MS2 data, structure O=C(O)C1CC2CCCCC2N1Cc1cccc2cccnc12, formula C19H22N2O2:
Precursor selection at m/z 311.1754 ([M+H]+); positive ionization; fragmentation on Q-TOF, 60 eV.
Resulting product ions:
data = [(142.066,100,"C10H8N+"),(115.055,23),(141.058,23,"C10H7N+"),(116.051,11),(89.039,2)]
CCS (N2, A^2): 167.4
